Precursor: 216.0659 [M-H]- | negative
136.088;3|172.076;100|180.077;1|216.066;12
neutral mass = 217.0739
candidate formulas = C7H12ClN5O (+0.6 ppm), C6H12N5O2P (+1.5 ppm), C10H13F2NS (-2.3 ppm), C7H11F4NO2 (+2.7 ppm), C12H11NO3 (-3.3 ppm)
formula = C12H11NO3
smiles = Cc1cc(C)c2[nH]cc(C(=O)O)c(=O)c2c1
instrument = Orbitrap ID-X
collision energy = NCE 30%
